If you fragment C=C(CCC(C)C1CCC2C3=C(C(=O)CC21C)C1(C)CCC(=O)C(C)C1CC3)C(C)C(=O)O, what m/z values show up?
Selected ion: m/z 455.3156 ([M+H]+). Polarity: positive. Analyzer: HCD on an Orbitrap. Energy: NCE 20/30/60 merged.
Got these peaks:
205.122: 100
455.316: 57
93.070: 28
121.101: 26
159.117: 21
107.086: 17
297.185: 16
81.070: 14
105.070: 14
149.133: 12
409.310: 12
119.086: 12
135.117: 12
411.326: 11
161.132: 10
95.086: 9
